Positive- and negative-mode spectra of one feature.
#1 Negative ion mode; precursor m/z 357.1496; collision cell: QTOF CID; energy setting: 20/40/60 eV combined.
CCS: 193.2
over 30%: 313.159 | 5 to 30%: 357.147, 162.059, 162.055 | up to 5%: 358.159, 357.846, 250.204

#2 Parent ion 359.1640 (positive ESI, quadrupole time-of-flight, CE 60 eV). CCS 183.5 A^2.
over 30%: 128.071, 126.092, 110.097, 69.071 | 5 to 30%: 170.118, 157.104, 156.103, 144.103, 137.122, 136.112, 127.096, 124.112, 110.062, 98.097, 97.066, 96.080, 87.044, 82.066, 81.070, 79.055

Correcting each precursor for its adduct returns 358.1569 from 357.1496 as [M-H]-, 358.1567 from 359.1640 as [M+H]+.
{"formula": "C16H26N2O5S", "fragments": "from the [M+H]+ precursor, 128.071 C6H10NO2+, 126.092 C7H12NO+, 110.097 C7H12N+, 81.070 C6H9+, 69.071 C5H9+", "smiles": "CCC1C(C(=O)O)CCN1S(=O)(=O)C1CN(C(=O)C2CCCC2)C1", "name": "1-[(1-cyclopentanecarbonylazetidin-3-yl)sulfonyl]-2-ethylpyrrolidine-3-carboxylic acid"}
